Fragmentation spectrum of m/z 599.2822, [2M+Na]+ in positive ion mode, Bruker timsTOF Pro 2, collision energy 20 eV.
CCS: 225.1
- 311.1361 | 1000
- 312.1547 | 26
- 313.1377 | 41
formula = C16H20N2O3
precursor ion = C32H40N4NaO6+
fragments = 311.1361 C16H20N2NaO3+
